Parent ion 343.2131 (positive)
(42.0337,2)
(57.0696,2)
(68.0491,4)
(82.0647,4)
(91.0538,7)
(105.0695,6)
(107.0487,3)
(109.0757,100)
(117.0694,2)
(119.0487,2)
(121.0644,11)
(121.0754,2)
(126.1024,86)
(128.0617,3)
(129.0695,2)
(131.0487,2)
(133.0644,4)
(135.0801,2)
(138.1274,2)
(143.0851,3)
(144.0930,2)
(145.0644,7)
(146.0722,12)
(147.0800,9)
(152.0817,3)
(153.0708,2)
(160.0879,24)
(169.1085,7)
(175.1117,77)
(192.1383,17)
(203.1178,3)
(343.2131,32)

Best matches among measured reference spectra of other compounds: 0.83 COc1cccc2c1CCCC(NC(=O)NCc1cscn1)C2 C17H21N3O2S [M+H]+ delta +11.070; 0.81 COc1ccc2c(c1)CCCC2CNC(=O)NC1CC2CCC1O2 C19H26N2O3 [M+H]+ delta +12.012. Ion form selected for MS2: [M+H]+. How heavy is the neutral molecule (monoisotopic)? 342.2056. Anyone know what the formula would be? C19H26N4O2. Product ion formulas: 192.1383 C12H18NO+, 175.1117 C12H15O+, 126.1024 C6H12N3+, 121.0644 C8H9O+, 109.0757 C6H9N2+. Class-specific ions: 91.0538 = benzyl/tropylium. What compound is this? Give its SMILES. COc1cccc2c1CCCC(NC(=O)NCCc1cnn(C)c1)C2. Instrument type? Orbitrap ID-X. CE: stepped or merged NCE 15/20/30/60.
